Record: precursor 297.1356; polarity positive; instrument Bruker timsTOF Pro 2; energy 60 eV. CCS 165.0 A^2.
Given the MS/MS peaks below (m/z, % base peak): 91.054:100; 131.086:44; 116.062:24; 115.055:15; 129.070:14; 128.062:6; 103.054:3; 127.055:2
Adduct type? [M+H]+. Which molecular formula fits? C16H16N4O2. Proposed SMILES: Cc1nc(Cc2noc(C3CCCc4ccccc43)n2)no1.
